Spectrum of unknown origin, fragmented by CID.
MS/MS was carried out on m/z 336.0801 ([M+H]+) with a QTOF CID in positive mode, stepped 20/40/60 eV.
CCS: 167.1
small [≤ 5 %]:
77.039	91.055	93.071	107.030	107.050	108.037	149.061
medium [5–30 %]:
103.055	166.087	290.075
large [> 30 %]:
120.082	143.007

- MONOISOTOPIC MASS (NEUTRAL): 335.0724
- Composition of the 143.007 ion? C7H5ClF+
- Losses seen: CH2O2 (formic acid (or H2O + CO)) to 290.075
- Formula: C17H15ClFNO3
- Functional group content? carboxylic acid, amide, benzene ring, aryl fluoride, aryl chloride
- Proper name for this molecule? (2R)-2-[2-(2-chloro-6-fluorophenyl)acetamido]-3-phenylpropanoic acid
- Structure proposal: O=C(Cc1c(F)cccc1Cl)NC(Cc1ccccc1)C(=O)O
